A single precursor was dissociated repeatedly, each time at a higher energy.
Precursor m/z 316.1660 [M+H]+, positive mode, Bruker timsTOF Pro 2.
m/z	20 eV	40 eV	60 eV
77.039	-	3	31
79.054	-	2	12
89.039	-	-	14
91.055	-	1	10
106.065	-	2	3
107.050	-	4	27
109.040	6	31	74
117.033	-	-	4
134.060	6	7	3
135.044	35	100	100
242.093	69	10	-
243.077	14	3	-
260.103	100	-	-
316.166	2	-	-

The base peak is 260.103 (C13H14N3O3+) when the collision energy is low and 135.044 (C8H7O2+) when it is high.
fragments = 260.103 C13H14N3O3+; 243.077 C13H11N2O3+; 242.093 C13H12N3O2+; 135.044 C8H7O2+; 109.040 C5H5N2O+; 107.050 C7H7O+; 89.039 C7H5+; 79.054 C6H7+
formula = C17H21N3O3
smiles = Cc1cc(C(=O)NCc2cccc(C(=O)O)c2)nn1C(C)(C)C
